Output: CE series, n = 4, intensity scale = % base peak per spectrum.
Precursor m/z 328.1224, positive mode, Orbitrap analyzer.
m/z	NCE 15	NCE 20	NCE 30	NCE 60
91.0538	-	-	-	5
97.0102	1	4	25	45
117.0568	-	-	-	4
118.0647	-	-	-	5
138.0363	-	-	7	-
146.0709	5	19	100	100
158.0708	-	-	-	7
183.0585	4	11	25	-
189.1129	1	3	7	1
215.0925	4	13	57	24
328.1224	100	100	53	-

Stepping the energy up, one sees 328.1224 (C16H18N5OS+) lose its lead to 146.0709 (C8H8N3+).
{"adduct": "[M+H]+", "fragments": "215.0925 C11H11N4O+, 183.0585 C8H11N2OS+, 146.0709 C8H8N3+, 97.0102 C5H5S+", "formula": "C16H17N5OS", "smiles": "O=C(NCCn1cc(-c2ccncc2)cn1)NCc1cccs1"}
